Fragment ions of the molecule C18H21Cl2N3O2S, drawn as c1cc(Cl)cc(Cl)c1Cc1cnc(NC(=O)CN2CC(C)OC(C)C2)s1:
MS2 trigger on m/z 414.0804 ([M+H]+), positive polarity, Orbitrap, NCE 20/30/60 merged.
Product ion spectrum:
ABUNDANT, over 30%: 128.1065 | LESS ABUNDANT, 5 to 30%: 70.0647 / 110.0960 / 414.0805 | LOW ABUNDANCE, up to 5%: 71.0726 / 84.0804 / 86.0597
